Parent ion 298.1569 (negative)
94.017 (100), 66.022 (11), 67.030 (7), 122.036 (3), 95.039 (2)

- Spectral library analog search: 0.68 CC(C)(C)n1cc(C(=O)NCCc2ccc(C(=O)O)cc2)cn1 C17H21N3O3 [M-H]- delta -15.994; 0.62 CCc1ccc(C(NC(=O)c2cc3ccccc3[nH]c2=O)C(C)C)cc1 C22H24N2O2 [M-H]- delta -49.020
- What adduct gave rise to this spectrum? [M-H]-
- Formulas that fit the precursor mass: C10H21N9S (+0.4 ppm), C11H27Cl2N5 (-0.6 ppm), C17H21N3O2 (+2.7 ppm), C12H22ClN7 (+5.5 ppm), C10H26FN5S2 (+9.4 ppm); 21 CHNOPSFCl formulas within 10 ppm
- What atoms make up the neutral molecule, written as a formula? C17H21N3O2
- Anyone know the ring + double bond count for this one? 9
- Any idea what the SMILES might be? C1CC(CNC(=O)c2cn[nH]c2)(c2ccccc2C)CCO1
- MS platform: Bruker timsTOF Pro 2
- Which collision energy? 60 eV
